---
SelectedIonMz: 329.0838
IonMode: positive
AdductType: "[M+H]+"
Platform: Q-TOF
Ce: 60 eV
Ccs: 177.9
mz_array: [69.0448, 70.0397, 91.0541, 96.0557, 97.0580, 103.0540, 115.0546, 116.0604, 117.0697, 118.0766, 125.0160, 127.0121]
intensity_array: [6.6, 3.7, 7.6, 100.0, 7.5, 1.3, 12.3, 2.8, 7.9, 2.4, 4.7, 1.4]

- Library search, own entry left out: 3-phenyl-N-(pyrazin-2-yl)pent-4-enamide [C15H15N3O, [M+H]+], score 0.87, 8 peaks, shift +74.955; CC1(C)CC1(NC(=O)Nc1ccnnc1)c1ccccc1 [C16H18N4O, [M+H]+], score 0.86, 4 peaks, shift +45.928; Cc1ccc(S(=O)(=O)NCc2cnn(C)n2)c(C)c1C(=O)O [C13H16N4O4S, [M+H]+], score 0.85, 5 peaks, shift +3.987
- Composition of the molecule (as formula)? C13H17ClN4O2S
- Can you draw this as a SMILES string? CC(C)c1ccc(Cl)c(S(=O)(=O)NC(C)c2nc[nH]n2)c1
